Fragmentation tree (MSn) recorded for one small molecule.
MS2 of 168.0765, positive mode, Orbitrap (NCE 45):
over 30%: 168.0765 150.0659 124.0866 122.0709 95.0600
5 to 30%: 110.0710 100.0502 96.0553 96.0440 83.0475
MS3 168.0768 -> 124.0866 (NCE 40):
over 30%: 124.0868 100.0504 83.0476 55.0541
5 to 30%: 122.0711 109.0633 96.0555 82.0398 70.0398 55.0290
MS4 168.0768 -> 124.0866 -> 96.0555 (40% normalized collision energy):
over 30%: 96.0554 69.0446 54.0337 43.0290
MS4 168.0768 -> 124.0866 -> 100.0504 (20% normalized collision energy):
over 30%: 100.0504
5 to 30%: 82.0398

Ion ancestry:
C7H10N3O2+ -(CO2)-> C6H10N3+ -(C2H4)-> C4H6N3+
Adduct: [M+H]+
Formula: C7H9N3O2
Smiles: O=C(O)C1CCc2nncn2C1
